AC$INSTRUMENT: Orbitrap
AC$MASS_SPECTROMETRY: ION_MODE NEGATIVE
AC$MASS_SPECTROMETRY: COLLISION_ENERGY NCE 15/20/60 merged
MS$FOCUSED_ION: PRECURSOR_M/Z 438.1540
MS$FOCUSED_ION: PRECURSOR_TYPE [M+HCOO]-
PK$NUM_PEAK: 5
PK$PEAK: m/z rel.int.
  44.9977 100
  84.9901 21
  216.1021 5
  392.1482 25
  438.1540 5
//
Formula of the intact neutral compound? C21H22F3NO3. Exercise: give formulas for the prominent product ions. 392.1482 C21H21F3NO3-; 216.1021 C13H14NO2-; 84.9901 CF3O-. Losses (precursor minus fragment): CH2O2 (formic acid from the adduct) to 392.1482. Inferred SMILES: O=C(Cc1ccc(OC(F)(F)F)cc1)NC1CCC(O)(c2ccccc2)CC1.
